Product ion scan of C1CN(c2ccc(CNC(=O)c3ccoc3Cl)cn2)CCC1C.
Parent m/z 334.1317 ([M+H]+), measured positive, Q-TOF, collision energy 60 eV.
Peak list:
**Tall, 30-100%** 107.0612 [C6H7N2+], 119.0611 [C7H7N2+], 128.9745 [C5H2ClO2+], 133.0767 [C8H9N2+]
**Medium, 5-30%** 92.0502 [C6H6N+], 106.0658, 127.9903 [C5H3ClNO+]
CCS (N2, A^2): 184.8
